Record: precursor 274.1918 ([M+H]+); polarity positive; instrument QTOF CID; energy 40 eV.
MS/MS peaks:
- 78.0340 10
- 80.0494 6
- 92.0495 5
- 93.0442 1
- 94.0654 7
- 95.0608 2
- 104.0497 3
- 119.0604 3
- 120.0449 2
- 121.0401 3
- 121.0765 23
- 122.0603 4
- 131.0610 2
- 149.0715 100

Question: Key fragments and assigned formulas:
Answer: 149.0715 C8H9N2O+, 121.0765 C7H9N2+, 94.0654 C6H8N+, 80.0494 C5H6N+, 78.0340 C5H4N+
Question: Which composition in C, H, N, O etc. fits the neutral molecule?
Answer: C16H23N3O
Question: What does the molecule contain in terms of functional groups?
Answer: amide; pyridine; pyrrolidine
Question: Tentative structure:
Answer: CN(C)c1ncccc1C(=O)N1CC2CCCCC2C1
